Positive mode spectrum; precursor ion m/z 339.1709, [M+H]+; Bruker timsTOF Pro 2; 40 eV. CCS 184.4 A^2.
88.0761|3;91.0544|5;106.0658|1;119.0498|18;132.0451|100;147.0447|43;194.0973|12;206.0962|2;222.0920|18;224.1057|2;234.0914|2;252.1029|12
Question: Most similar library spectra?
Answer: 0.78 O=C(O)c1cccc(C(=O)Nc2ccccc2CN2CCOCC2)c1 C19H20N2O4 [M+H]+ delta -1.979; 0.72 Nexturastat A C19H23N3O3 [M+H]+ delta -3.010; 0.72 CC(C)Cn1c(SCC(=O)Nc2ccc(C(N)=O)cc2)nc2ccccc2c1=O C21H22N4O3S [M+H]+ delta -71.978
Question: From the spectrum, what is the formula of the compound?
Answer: C20H22N2O3
Question: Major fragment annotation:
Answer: 222.0920 C15H12NO+, 194.0973 C14H12N+, 147.0447 C9H7O2+, 132.0451 C8H6NO+, 119.0498 C8H7O+
Question: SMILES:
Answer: O=C(Nc1ccccc1CN1CCOCC1)c1ccc2c(c1)COC2
